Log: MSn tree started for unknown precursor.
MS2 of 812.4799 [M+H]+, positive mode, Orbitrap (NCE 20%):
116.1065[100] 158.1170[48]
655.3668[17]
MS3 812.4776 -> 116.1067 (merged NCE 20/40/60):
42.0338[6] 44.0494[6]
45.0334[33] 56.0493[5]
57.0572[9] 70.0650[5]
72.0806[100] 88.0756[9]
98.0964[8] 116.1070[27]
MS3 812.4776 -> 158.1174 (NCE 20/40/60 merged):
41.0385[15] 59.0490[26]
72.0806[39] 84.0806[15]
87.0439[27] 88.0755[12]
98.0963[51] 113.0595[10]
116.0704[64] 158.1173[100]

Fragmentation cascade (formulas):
C43H66N5O10+ -(C37H52N4O9)-> C6H14NO+
C43H66N5O10+ -(C35H50N4O8)-> C8H16NO2+
{"formula": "C43H65N5O10", "class": "Carbohydrates and carbohydrate conjugates", "smiles": "CCC1OC(=O)C(C)C(=O)C(C)C(OC2OC(C)CC(N(C)C)C2O)C(C)(OC)CC(C)C(=O)C(C)C2N(CCCCn3cnc(-c4cccnc4)c3)C(=O)OC12C", "name": "Telithromycin"}
